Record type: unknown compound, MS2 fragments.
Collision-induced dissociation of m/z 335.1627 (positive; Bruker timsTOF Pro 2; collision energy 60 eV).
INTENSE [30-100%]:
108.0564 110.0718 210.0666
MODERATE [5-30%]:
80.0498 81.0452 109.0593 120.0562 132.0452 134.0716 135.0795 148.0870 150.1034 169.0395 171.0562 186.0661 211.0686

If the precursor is [M+H]+, then M = 335.1627 - 1.0073 = 334.1554 Da.
Mass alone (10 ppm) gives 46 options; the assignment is C18H18N6O, error +3.6 ppm, RDBE 13.
Annotated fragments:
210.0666 C12H8N3O+, loss of C6H11N3
186.0661 C10H8N3O+, loss of C8H11N3
169.0395 C10H5N2O+, loss of C8H14N4
150.1034 C8H12N3+, loss of C10H7N3O
148.0870 C8H10N3+, loss of C10H9N3O
134.0716 C7H8N3+, loss of C11H11N3O
110.0718 C5H8N3+, loss of C13H11N3O
108.0564 C5H6N3+, loss of C13H13N3O
81.0452 C4H5N2+, loss of C14H14N4O
The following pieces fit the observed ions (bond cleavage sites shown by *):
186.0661 *Nc1ncnc2c1oc1ccccc12
169.0395 *c1ncnc2c1oc1ccccc12
150.1034 *C1CCN(c2ccn(C)n2)C1
148.0870 *C1CCN(c2ccn(C)n2)C1
Match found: C18H18N6O / Cn1ccc(N2CCC(Nc3ncnc4c3oc3ccccc34)C2)n1
